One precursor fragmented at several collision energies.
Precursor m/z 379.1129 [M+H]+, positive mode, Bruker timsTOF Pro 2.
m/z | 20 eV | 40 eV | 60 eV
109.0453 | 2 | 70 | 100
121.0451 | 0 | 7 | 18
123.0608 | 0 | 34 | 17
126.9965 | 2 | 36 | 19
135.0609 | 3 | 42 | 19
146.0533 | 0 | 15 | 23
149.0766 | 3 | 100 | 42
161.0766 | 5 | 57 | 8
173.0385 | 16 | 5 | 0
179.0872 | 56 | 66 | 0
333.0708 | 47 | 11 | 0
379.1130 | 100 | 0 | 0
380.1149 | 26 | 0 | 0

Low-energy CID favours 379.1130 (C18H20FN2O4S+), whereas high-energy CID favours 109.0453 (C7H6F+).
1. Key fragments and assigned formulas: 333.0708 C16H14FN2O3S+, 179.0872 C11H12FO+, 161.0766 C11H10F+, 149.0766 C10H10F+, 146.0533 C10H7F+, 135.0609 C9H8F+, 126.9965 C4H3N2OS+, 123.0608 C8H8F+
2. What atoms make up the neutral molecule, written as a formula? C18H19FN2O4S
3. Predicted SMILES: c1(C2(C(=O)Nc3nc(C(=O)OCC)cs3)CCOCC2)cccc(F)c1
4. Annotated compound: ethyl 2-[4-(3-fluorophenyl)oxane-4-amido]-1,3-thiazole-4-carboxylate
